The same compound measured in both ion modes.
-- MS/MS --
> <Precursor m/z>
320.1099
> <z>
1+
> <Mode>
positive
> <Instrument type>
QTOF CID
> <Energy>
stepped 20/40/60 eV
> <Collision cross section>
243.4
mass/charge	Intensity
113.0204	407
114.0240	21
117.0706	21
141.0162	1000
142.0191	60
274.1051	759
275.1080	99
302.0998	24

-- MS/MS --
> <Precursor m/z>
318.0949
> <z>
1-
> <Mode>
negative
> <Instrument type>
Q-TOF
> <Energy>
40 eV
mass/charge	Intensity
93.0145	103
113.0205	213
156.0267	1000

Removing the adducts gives 319.1026 from 320.1099 as [M+H]+, 319.1022 from 318.0949 as [M-H]-.
{"formula": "C17H15F2NO3", "fragments": "from the [M+H]+ precursor, 274.1051 C16H14F2NO+, 141.0162 C7H3F2O+, 113.0204 C6H3F2+", "smiles": "CC(CNC(=O)c1cc(F)cc(F)c1)(C(=O)O)c1ccccc1"}
